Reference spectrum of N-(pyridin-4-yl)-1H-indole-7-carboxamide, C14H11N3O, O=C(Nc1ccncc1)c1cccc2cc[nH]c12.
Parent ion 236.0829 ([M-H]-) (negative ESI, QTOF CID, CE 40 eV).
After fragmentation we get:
m/z, intensité [%], attribution
93.0466, 100, C5H5N2-
116.0503, 71, C8H6N-
193.0781, 14, 
236.0828, 4, C14H10N3O-
94.0298, 4, 
219.0567, 3, C14H7N2O-
141.0451, 3, C9H5N2-
